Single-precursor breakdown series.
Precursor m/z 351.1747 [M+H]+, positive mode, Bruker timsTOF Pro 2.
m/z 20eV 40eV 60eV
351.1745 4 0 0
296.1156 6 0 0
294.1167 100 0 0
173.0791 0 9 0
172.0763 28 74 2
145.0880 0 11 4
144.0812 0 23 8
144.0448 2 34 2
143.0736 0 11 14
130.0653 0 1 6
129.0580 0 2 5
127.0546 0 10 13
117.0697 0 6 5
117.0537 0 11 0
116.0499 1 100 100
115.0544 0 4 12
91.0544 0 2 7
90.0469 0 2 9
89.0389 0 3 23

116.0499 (C8H6N+) becomes the base peak at high energy, while 294.1167 (C15H20NO3S+) holds that role at low energy.
Product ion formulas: 294.1167 C15H20NO3S+; 172.0763 C11H10NO+; 144.0812 C10H10N+; 144.0448 C9H6NO+; 143.0736 C10H9N+; 127.0546 C10H7+; 116.0499 C8H6N+; 89.0389 C7H5+. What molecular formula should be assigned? C18H26N2O3S. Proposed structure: CCCCS(=O)(=O)N(Cc1ccc(C(=O)NC2CC2)cc1)C1CC1.
